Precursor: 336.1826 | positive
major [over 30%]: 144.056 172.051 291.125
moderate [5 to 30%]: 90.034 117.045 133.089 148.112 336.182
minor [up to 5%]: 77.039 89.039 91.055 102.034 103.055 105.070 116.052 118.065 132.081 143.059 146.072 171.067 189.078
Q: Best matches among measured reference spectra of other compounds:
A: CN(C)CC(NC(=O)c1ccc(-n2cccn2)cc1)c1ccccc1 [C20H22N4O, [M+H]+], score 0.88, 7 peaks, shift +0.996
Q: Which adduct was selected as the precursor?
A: [M+H]+
Q: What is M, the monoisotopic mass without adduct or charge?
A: 335.1746
Q: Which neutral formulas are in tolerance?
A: C19H21N5O (+2.1 ppm), C11H22F5N5O (+2.6 ppm), C17H26N3O2P (-2.8 ppm), C18H26ClN3O (-3.3 ppm), C14H21F4N5 (+6.0 ppm); 26 CHNOPSFCl formulas within 10 ppm
Q: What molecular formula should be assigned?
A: C19H21N5O
Q: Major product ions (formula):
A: 291.125 C17H15N4O+, 172.051 C9H6N3O+, 144.056 C8H6N3+
Q: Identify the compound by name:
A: N-[2-(dimethylamino)-1-phenylethyl]-4-(1H-1,2,4-triazol-5-yl)benzamide
Q: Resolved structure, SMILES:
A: CN(C)CC(NC(=O)c1ccc(-c2ncn[nH]2)cc1)c1ccccc1
Q: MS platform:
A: Bruker timsTOF Pro 2
Q: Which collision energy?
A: 20/40/60 eV combined
Q: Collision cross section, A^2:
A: 190.5
